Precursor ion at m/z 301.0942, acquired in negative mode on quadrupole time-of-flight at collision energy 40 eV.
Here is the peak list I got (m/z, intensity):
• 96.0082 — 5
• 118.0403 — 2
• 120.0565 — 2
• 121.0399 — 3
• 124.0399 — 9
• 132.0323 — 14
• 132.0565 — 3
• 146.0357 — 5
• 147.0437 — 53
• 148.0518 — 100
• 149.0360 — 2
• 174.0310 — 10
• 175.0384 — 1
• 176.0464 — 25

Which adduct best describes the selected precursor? [M-H]-
Assigned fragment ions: 176.0464 C8H6N3O2-, 174.0310 C8H4N3O2-, 148.0518 C7H6N3O-, 146.0357 C7H4N3O-, 124.0399 C6H6NO2-
Composition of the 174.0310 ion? C8H4N3O2-
Q: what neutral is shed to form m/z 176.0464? C6H7NO2
Provide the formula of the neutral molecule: C14H14N4O4
Structure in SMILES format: NC(=O)C1CCC1C(=O)Nc1nc2cc3c(cc2[nH]1)OCO3
